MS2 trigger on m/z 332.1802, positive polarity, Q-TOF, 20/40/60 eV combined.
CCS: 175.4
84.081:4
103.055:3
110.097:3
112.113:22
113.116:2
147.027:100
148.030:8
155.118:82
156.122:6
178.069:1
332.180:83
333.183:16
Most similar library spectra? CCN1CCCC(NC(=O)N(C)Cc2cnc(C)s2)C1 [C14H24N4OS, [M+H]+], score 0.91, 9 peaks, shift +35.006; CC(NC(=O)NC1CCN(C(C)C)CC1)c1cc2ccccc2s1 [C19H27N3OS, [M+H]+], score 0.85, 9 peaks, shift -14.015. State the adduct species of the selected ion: [M+H]+. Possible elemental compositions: C13H28F2NO4P (+1.6 ppm), C18H25N3OS (+3.3 ppm), C15H29N3OS2 (-6.9 ppm); 34 CHNOPSFCl formulas within 10 ppm. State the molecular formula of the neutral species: C18H25N3OS. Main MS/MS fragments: 155.118 C8H15N2O+, 147.027 C9H7S+, 112.113 C7H14N+, 84.081 C5H10N+. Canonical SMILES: s1cc(CN(C)C(=O)NC2CCN(CC)CC2)c2ccccc12.
